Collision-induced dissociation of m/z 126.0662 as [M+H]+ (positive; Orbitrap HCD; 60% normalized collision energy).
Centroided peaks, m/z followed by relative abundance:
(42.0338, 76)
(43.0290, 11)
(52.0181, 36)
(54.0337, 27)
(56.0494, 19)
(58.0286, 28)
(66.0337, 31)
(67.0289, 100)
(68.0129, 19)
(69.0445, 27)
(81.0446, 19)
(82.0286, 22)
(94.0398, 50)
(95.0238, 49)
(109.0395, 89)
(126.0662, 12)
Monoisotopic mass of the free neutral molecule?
125.0589
Precursor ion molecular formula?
C5H8N3O+
Which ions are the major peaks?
109.0395 C5H5N2O+; 95.0238 C4H3N2O+; 94.0398 C4H4N3+; 81.0446 C4H5N2+; 69.0445 C3H5N2+; 67.0289 C3H3N2+
Label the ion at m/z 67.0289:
C3H3N2+
Neutral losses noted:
H3N (ammonia) to 109.0395, CH4O (methanol) to 94.0398
Predicted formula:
C5H7N3O
In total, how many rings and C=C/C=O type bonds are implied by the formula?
4
Classification:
Pyrimidines and pyrimidine derivatives
Functional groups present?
methoxy, aniline nitrogen, pyrimidine
Putative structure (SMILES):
COc1nccc(N)n1
Name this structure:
2-methoxypyrimidin-4-amine
